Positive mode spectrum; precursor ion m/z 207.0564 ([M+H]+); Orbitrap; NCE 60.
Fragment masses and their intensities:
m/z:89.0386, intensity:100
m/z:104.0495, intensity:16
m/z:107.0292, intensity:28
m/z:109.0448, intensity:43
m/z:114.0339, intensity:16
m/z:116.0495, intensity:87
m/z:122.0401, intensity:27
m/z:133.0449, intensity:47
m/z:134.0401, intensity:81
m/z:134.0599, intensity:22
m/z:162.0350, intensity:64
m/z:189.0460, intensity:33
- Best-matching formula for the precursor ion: C10H8FN2O2+
- Are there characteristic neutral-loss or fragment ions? 109.0448 = fluorobenzyl
- What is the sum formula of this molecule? C10H7FN2O2
- Structural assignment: O=C(O)c1cn[nH]c1-c1ccccc1F
- Identify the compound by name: 3-(2-FLUOROPHENYL)-1H-PYRAZOLE-4-CARBOXYLIC ACID
